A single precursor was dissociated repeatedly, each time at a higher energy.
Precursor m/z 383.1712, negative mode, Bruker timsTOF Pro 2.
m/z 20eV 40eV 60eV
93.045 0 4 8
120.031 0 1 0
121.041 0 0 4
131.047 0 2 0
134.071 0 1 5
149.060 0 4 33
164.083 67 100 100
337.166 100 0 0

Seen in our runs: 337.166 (C19H21N4O2-) tops the low-energy scan, 164.083 (C8H10N3O-) tops the high-energy scan.
ADDUCT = [M+HCOO]-
FORMULA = C19H22N4O2
SMILES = CN(C)C(=O)c1cc(NC(=O)NCc2ccc(C3CC3)cc2)ccn1
